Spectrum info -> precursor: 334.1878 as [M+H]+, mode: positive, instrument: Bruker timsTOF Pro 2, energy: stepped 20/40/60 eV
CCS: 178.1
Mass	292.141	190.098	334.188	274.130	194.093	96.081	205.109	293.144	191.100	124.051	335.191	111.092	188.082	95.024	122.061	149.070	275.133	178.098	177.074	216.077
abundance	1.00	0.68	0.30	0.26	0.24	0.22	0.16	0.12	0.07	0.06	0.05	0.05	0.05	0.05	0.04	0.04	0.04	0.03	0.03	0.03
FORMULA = C16H23N5O3
SMILES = Cc1noc(CC2(O)CCCN(c3cc(OC(C)C)ncn3)C2)n1
